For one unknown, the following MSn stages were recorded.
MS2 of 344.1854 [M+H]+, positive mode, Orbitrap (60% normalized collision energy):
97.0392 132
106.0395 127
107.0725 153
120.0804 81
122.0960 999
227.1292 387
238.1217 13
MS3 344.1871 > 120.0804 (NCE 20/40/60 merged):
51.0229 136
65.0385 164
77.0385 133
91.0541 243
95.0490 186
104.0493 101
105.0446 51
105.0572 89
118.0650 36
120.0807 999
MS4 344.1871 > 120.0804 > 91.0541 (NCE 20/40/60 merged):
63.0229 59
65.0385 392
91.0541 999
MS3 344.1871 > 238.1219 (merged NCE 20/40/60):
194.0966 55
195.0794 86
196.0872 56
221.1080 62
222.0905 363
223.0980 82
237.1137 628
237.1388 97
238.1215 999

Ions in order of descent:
C21H22N5+ -(C13H12N4)-> C8H10N+ -(CH3N)-> C7H7+
C21H22N5+ -(C7H8N)-> C14H14N4+
Which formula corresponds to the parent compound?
C21H21N5
Structure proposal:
Cc1ccc(Nc2c(-c3ccc(N(C)C)cc3)nc3ncccn23)cc1
Best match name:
2-[4-(dimethylamino)phenyl]-N-(4-methylphenyl)imidazo[1,2-a]pyrimidin-3-amine
